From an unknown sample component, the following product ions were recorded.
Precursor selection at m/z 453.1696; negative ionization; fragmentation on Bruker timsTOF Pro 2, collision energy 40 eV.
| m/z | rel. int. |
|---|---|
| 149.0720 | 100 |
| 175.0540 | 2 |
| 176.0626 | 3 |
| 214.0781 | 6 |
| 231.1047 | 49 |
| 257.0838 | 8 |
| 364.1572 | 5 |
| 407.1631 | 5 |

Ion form [M+HCOO]-; neutral M computed as 453.1696 - 44.9982 = 408.1714.
Formula: C21H21FN6O2, +1.0 ppm, RDBE 14 (one of 137 candidates at 10 ppm).
Annotated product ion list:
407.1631 C21H20FN6O2-, loss of formic acid from the adduct (CH2O2)
364.1572 C20H19FN5O-, loss of C2H3NO3
231.1047 C12H12FN4-, loss of C10H10N2O4
214.0781 C12H9FN3-, loss of C10H13N3O4
149.0720 C8H9N2O-, loss of C14H13FN4O3
Substructures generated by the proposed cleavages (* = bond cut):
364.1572 *c1cc(NC(=O)NC2CCc3nnc(-c4ccc(F)cc4)n3C2)ccc1C
231.1047 *NC1CCc2nnc(-c3ccc(F)cc3)n2C1
214.0781 *C1CCc2nnc(-c3ccc(F)cc3)n2C1
149.0720 *Nc1ccc(C)c(C(N)=O)c1
Structure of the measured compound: 5-({[3-(4-fluorophenyl)-5H,6H,7H,8H-[1,2,4]triazolo[4,3-a]pyridin-6-yl]carbamoyl}amino)-2-methylbenzamide, C21H21FN6O2, Cc1ccc(NC(=O)NC2CCc3nnc(-c4ccc(F)cc4)n3C2)cc1C(N)=O.
